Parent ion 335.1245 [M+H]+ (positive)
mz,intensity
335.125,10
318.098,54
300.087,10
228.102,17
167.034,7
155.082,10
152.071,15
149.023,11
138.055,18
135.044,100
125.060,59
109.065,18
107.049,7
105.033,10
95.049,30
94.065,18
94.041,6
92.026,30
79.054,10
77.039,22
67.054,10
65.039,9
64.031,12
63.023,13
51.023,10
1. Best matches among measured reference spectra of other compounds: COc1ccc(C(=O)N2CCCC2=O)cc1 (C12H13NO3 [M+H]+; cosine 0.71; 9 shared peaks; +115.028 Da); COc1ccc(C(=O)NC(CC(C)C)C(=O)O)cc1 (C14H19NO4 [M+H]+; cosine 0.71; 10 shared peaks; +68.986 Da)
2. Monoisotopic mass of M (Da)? 334.1165
3. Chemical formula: C16H18N2O6
4. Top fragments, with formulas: 318.098 C16H16NO6+, 135.044 C8H7O2+, 125.060 C7H9O2+
5. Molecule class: Carboxylic acids and derivatives / Amino acids, peptides, and analogues
6. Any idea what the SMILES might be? COc1cccc(C(=O)NC2CC(N)(C(=O)O)C3C(C(=O)O)C23)c1
7. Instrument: Orbitrap ID-X, MSn scans merged into one pseudo-MS2
8. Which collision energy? NCE 15/20/40/60 merged
